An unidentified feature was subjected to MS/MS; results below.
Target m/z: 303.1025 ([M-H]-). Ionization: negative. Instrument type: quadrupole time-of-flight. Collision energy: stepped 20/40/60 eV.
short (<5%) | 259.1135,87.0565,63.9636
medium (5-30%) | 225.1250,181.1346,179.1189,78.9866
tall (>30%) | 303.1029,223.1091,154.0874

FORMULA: C12H20N2O5S
GROUPS: carboxylic acid, amide, sulfonamide, pyrrolidine
SMILES: CN(CC(=O)N1CC2CCCC2(C(=O)O)C1)S(C)(=O)=O
